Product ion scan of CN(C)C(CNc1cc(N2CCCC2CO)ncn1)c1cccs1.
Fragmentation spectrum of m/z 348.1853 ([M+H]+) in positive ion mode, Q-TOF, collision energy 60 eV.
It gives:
107.0485 (67%)
109.0114 (41%) <C6H5S+>
110.0189 (46%) <C6H6S+>
134.0594 (100%)
148.0222 (45%)
175.0328 (35%)
243.0707 (34%) <C12H11N4S+>
303.1282 (23%) <C15H19N4OS+>
